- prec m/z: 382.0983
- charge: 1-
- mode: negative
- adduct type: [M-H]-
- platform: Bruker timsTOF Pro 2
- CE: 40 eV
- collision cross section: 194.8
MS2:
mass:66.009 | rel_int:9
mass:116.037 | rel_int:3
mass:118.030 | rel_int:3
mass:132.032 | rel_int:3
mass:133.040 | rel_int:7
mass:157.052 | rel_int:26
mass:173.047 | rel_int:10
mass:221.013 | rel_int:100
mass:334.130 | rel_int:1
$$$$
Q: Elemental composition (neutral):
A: C18H17N5O3S
Q: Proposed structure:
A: CC(CNC(=O)c1nc2n(n1)-c1ccccc1S(=O)(=O)N2)c1ccccc1
